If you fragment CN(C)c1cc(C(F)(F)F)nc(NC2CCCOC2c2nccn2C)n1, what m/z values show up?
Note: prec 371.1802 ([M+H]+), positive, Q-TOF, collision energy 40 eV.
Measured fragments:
95.061; I=6 = C5H7N2+ / 96.068; I=11 / 97.076; I=4 = C5H9N2+ / 123.056; I=5 = C6H7N2O+ / 137.071; I=33 = C7H9N2O+ / 165.103; I=100 = C9H13N2O+ / 207.086; I=11 = C7H10F3N4+ / 289.127; I=4 = C12H16F3N4O+
CCS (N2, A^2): 182.3
